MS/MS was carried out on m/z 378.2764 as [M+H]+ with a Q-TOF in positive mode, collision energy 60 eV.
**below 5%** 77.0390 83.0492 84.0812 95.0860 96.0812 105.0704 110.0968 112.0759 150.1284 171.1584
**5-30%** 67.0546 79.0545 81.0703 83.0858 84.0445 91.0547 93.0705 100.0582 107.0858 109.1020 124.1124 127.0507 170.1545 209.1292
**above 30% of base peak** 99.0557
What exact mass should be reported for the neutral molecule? 377.2678. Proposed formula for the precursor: C21H36N3O3+. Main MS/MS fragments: 170.1545 C10H20NO+, 127.0507 C5H7N2O2+, 99.0557 C4H7N2O+, 93.0705 C7H9+, 91.0547 C7H7+, 83.0858 C6H11+, 81.0703 C6H9+, 79.0545 C6H7+. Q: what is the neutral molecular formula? C21H35N3O3. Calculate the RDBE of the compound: 6. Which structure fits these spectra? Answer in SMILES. O=C(NC1CCN(C2CCCCC2)C1=O)N1CCC(C2CCOCC2)CC1.
